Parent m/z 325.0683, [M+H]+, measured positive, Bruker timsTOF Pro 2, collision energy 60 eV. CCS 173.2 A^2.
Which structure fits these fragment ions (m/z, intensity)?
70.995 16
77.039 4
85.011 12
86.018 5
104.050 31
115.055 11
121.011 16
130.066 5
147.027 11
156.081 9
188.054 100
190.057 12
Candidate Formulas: C9H19F2O6PS (+0.7 ppm), C14H16N2O3S2 (+2.4 ppm), C19H13FO2S (-3.1 ppm); 95 CHNOPSFCl formulas within 10 ppm
Formula: C14H16N2O3S2
Fragments: 188.054 C11H10NS+; 77.039 C6H5+
Diagnostic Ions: 77.039 = phenyl
Smiles: Cc1nc(-c2ccccc2)sc1CS(=O)(=O)C(C)C(N)=O
